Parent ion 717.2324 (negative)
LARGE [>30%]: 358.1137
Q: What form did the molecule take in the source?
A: [2M-H]-
Q: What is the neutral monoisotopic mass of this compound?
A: 359.1205
Q: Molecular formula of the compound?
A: C14H16F3N5O3
Q: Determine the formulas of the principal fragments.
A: 358.1137 C14H15F3N5O3-
Q: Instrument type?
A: Bruker timsTOF Pro 2
Q: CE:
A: 20 eV
Q: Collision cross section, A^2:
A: 256.9
